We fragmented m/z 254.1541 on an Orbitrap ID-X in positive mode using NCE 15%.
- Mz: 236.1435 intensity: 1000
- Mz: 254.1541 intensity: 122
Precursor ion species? [M+H]+
Mass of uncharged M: 253.1467
Formula: C17H19NO
What's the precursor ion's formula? C17H20NO+
Annotated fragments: 236.1435 C17H18N+
Neutral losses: H2O (water) to 236.1435
Detected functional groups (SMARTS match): alcohol; secondary amine; benzene ring; pyrrolidine
Candidate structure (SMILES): OC(c1ccccc1)(c1ccccc1)C1CCCN1
